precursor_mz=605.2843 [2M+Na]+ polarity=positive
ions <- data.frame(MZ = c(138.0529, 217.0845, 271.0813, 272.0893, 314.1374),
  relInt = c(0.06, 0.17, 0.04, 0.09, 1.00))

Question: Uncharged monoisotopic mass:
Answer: 291.1471
Question: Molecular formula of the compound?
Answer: C16H21NO4
Question: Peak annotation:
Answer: 314.1374 C16H21NNaO4+, 272.0893 C13H15NNaO4+, 138.0529 C5H9NNaO2+
Question: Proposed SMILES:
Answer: OC(=O)C1CCCN1C(=O)Cc1ccccc1OC(C)C
Question: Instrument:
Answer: Bruker timsTOF Pro 2
Question: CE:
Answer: 60 eV
Question: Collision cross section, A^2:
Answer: 227.6
